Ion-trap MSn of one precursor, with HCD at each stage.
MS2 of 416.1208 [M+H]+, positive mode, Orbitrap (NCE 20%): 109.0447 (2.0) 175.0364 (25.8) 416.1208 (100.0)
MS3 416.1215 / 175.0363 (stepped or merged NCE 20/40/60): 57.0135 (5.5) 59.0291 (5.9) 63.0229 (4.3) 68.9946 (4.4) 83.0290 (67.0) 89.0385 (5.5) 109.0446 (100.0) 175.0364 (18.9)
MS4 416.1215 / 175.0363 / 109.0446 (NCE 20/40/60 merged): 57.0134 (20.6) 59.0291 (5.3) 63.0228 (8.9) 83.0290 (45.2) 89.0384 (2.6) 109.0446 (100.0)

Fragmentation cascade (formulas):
C21H17F3N3O3+, minus C13H11N3O2 gives C8H6F3O+
So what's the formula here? C21H16F3N3O3
Structure, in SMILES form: COc1cccc(-c2cc3c(=O)n(Cc4ccccc4OC(F)(F)F)ccn3n2)c1
